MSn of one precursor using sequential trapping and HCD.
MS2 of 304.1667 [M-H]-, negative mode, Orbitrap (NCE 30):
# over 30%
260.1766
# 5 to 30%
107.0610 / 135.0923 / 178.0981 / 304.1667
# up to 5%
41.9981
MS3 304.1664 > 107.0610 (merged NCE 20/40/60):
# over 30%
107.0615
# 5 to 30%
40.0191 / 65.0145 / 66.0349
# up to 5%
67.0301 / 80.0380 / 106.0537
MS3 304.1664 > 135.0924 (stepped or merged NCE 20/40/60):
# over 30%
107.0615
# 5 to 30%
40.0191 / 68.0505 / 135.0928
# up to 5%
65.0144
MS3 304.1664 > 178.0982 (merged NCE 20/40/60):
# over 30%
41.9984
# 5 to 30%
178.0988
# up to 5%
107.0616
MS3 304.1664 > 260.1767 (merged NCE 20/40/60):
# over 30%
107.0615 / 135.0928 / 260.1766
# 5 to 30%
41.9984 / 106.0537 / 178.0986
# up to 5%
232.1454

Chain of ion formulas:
C16H22N3O3- -(C10H15NO3)-> C6H7N2-
C16H22N3O3- -(C8H11NO3)-> C8H11N2-
C16H22N3O3- -(C7H10O2)-> C9H12N3O-
C16H22N3O3- -(CO2)-> C15H22N3O-
Determine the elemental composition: C16H23N3O3
Candidate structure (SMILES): CCn1cc(C(=O)N2CCCCC2CC(=O)O)c(C2CC2)n1
